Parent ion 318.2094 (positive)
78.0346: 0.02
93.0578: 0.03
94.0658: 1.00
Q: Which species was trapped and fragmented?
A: [M+H]+
Q: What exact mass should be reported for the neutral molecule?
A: 317.2016
Q: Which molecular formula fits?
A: C17H24FN5
Q: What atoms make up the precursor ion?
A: C17H25FN5+
Q: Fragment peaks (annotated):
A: 94.0658 C6H8N+
Q: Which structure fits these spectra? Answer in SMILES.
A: n1(C)ccc(CN(C)CC2CC(F)CN2Cc2cncnc2)c1
Q: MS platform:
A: Bruker timsTOF Pro 2
Q: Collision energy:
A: 20/40/60 eV combined
Q: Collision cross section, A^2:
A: 171.8
